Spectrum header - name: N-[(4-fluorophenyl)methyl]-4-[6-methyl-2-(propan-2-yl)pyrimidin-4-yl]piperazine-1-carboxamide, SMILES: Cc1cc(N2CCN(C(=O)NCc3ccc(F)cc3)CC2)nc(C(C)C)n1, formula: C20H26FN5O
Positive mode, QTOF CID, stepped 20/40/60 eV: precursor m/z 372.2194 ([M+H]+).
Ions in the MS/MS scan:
109.045:4 137.105:5 152.119:5 162.103:3 163.111:2 164.119:5 178.134:16 205.145:4 221.177:98 372.221:100
